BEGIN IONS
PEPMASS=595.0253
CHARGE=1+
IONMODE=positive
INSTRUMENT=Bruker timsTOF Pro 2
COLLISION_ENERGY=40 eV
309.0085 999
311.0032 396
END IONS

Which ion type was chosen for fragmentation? [2M+Na]+. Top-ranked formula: C11H11ClN2O3S. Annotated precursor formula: C22H22Cl2N4NaO6S2+.
